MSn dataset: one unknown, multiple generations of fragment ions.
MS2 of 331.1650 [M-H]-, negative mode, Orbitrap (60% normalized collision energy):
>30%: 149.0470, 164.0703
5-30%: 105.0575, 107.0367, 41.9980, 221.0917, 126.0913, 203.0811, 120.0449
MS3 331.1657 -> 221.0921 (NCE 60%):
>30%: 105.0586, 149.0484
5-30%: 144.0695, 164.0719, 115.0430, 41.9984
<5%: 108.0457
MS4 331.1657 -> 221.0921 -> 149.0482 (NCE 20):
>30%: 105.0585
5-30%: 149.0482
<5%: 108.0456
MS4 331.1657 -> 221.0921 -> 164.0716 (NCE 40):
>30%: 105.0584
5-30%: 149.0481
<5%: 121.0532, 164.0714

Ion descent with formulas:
C18H23N2O4- -(C7H10O)-> C11H13N2O3- -(C3H6NO)-> C8H7NO2-
C18H23N2O4- -(C7H10O)-> C11H13N2O3- -(C2H3NO)-> C9H10NO2-
Question: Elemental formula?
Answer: C18H24N2O4
Question: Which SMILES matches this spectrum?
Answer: COC(=O)c1ccc(NC(=O)CNC(=O)C2CCCCC2)c(C)c1
